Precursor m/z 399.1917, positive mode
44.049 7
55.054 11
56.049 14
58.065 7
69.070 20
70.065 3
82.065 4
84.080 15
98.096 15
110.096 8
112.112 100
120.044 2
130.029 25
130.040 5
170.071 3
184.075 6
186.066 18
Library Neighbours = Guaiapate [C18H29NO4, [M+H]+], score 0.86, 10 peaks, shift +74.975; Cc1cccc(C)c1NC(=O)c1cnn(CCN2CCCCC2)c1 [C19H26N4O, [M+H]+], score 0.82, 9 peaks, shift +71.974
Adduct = [M+H]+
Candidate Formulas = C15H32ClN4O4P (-1.4 ppm), C19H30ClF3O3 (+2.2 ppm), C23H22N6O (-2.7 ppm), C15H24ClFN10 (-3.4 ppm), C20H31O6P (-3.5 ppm); 43 CHNOPSFCl formulas within 5 ppm
Formula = C23H22N6O
Precursor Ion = C23H23N6O+
Name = 4-(3-{1-[2-(PIPERIDIN-1-YL)ETHYL]-1H-1,3-BENZODIAZOL-5-YL}-1,2,4-OXADIAZOL-5-YL)BENZONITRILE
Smiles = N#Cc1ccc(-c2nc(-c3ccc4c(c3)ncn4CCN3CCCCC3)no2)cc1
Instrument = Orbitrap ID-X
Collision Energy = NCE 60
